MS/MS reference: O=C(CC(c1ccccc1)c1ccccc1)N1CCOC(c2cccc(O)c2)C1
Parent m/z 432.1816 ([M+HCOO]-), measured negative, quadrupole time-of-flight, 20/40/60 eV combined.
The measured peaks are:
**BIG PEAKS (above 30% of base peak)** 386.1770 [C25H24NO3-]
**MID-SIZE PEAKS (5-30%)** 121.0293 [C7H5O2-]	135.0451 [C8H7O2-]	178.0877 [C10H12NO2-]	225.0927
**SMALL PEAKS (below 5%)** 123.0448 [C7H7O2-]	148.0764 [C9H10NO-]	181.1024 [C14H13-]	207.0817 [C15H11O-]
CCS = 201.9
